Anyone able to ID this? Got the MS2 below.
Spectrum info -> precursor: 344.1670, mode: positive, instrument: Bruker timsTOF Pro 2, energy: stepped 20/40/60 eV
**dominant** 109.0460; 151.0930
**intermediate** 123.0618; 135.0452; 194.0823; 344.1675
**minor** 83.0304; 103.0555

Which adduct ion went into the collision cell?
[M+H]+
Precursor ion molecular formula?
C20H23FNO3+
What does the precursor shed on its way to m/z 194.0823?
C10H11F
Proposed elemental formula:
C20H22FNO3
How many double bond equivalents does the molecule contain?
10
Structure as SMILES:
CC(C)C(c1ccc(F)cc1)N(C)C(=O)Cc1ccc2c(c1)OCO2
